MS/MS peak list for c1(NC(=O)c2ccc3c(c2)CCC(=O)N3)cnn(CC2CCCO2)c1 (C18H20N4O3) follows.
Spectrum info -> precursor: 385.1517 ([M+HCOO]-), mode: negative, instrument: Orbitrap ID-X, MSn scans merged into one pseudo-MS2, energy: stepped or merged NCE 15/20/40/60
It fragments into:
strong (>30%): 339.146
medium (5-30%): 146.061 108.020 44.998
weak (<5%): 254.081 145.053 144.045
